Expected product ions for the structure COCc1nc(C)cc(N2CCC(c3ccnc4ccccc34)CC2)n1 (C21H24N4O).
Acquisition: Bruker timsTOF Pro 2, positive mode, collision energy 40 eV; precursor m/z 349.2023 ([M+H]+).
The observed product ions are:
82.0655 / 55 | 107.0608 / 257 | 130.0657 / 60 | 156.0809 / 226 | 167.0742 / 59 | 168.0816 / 173 | 170.0965 / 202 | 180.0798 / 69 | 180.1131 / 68 | 182.0964 / 93 | 183.1028 / 82 | 194.0966 / 256 | 196.1129 / 76 | 211.1241 / 275 | 219.1366 / 91 | 221.1071 / 61 | 233.1077 / 61 | 276.1509 / 72 | 317.1757 / 683 | 349.2022 / 999
CCS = 195.6
